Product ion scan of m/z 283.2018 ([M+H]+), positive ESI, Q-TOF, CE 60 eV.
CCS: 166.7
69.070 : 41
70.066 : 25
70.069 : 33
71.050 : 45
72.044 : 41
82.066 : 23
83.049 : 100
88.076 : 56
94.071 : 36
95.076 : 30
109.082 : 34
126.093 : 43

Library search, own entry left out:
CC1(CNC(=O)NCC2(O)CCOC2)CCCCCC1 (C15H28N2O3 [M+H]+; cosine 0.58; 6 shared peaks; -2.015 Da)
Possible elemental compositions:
C15H26N2O3 (+0.6 ppm), C10H27ClN6O (+3.7 ppm), C8H23FN8O2 (+6.1 ppm), C13H23FN6 (-8.1 ppm), C15H26F4 (-9.0 ppm); 11 CHNOPSFCl formulas within 10 ppm
What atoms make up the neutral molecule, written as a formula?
C15H26N2O3
Give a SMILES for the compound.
CC1CN(C(=O)N(C)C2CCCC2)CC2(CCOC2)O1
Can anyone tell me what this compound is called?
N-cyclopentyl-N,7-dimethyl-2,6-dioxa-9-azaspiro[4.5]decane-9-carboxamide
